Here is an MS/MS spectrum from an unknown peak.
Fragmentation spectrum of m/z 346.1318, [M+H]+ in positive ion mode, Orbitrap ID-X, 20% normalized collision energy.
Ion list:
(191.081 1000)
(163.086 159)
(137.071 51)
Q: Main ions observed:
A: 191.081 C10H11N2O2+, 163.086 C9H11N2O+, 137.071 C7H9N2O+
Q: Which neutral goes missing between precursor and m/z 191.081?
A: C8H10ClN
Q: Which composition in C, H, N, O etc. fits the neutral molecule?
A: C18H20ClN3O2
Q: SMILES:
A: c1cc(Cl)ccc1CCNC(=O)C(C)n1nc2c(cc1=O)CCC2
